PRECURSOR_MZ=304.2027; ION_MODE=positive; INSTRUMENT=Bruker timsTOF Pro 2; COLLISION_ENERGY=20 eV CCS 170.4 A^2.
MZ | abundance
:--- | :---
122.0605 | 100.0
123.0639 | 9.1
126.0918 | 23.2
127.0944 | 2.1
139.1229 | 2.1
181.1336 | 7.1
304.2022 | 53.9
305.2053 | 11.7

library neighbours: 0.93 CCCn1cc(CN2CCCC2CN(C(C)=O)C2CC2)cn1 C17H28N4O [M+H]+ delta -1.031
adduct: [M+H]+
neutral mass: 303.1947
formula: C17H25N3O2
rdbe: 7
groups: amide, methoxy, tertiary amine, pyridine, pyrrolidine
smiles: COc1ccc(CN2CCCC2CN(C(C)=O)C2CC2)cn1
name: N-cyclopropyl-N-({1-[(6-methoxypyridin-3-yl)methyl]pyrrolidin-2-yl}methyl)acetamide
